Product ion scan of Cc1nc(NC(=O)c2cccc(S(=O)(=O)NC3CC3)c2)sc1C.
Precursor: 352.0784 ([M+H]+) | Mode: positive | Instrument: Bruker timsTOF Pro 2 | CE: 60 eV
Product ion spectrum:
{"masses": [76.031,79.054,89.038,90.046,91.054,94.995,103.054,104.026,105.070,115.054,117.058,117.070,122.006,122.990,130.066,131.073,150.001,168.996,213.049,214.056], "heights": [69,8,7,7,13,4,8,100,8,48,36,7,6,11,16,8,9,9,6,17]}
